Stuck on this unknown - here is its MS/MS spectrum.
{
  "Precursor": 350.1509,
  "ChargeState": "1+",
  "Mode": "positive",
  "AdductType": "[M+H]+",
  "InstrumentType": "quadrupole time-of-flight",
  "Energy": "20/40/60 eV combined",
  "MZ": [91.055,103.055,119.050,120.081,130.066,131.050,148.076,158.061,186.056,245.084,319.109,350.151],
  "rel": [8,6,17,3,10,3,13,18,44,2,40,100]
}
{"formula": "C20H19N3O3", "smiles": "CNC(=O)c1cccc(CNC(=O)c2ccc(-c3ccco3)nc2C)c1"}
